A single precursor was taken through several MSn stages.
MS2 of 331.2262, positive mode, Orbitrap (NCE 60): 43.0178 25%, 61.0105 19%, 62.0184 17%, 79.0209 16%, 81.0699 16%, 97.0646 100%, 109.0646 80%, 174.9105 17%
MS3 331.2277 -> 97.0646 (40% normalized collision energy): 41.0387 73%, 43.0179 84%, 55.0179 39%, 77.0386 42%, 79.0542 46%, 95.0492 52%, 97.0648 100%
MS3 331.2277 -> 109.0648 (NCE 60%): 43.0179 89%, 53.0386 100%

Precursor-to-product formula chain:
C21H31O3+ -(C15H22O2)-> C6H9O+
C21H31O3+ -(C14H22O2)-> C7H9O+
So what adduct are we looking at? [M+H]+
Predicted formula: C21H30O3
Is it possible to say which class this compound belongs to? Lipids and lipid-like molecules > Steroids and steroid derivatives > Pregnane steroids
Translate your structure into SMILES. CC(=O)C1(O)CCC2C3CCC4=CC(=O)CCC4(C)C3CCC21C
Best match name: hydroxyprogesterone
Name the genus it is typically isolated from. Homo
